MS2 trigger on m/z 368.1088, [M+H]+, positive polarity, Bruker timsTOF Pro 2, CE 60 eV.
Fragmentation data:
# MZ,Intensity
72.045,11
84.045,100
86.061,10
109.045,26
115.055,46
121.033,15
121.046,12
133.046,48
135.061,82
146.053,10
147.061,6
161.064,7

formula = C16H18FN3O4S
groups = sulfonamide; benzene ring; morpholine; aryl fluoride
smiles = C1CN(S(C)(=O)=O)CC(c2nnc(C3(c4ccc(F)cc4)CC3)o2)O1
name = 2-{5-[1-(4-fluorophenyl)cyclopropyl]-1,3,4-oxadiazol-2-yl}-4-methanesulfonylmorpholine
